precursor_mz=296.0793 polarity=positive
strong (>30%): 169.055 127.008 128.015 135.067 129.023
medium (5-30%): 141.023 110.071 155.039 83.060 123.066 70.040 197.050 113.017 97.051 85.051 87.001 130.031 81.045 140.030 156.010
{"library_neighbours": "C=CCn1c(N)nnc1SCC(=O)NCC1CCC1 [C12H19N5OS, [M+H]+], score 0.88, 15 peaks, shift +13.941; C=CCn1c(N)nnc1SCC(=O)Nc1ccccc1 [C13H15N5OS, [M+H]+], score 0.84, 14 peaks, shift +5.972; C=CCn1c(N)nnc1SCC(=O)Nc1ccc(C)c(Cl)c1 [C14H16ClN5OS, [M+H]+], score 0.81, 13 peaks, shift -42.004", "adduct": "[M+H]+", "candidate_formulas": "C12H14N3O4P (-0.6 ppm), C9H12F3N5OS (+1.9 ppm), C6H13F4N5O2S (-2.0 ppm), C7H14F4N3O3P (+3.8 ppm), C9H9F4N5O2 (+9.4 ppm); 44 CHNOPSFCl formulas within 10 ppm", "formula": "C9H12F3N5OS", "fragments": "169.055 C6H9N4S+, 141.023 C4H5N4S+, 129.023 C3H5N4S+, 127.008 C3H3N4S+, 110.071 C5H8N3+", "rdbe": "5", "smiles": "C=CCn1c(N)nnc1SCC(=O)NCC(F)(F)F", "instrument": "Bruker timsTOF Pro 2", "collision_energy": "40 eV", "ccs": "160.4"}
